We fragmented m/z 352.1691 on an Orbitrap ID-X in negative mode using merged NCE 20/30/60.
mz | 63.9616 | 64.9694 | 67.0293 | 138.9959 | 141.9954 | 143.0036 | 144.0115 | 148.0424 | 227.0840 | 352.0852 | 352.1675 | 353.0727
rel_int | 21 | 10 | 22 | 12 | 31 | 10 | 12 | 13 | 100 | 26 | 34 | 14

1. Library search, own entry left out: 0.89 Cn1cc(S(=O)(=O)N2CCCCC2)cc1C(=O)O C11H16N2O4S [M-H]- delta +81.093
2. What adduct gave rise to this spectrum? [M-H]-
3. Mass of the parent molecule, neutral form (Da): 353.1773
4. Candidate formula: C17H27N3O3S
5. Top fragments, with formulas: 148.0424 C5H10NO2S-, 144.0115 C5H6NO2S-, 141.9954 C5H4NO2S-, 138.9959 C5H3N2OS-, 63.9616 O2S-
6. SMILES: Cn1cc(S(=O)(=O)N2CCCCC2)cc1C(=O)NC1CCCCC1
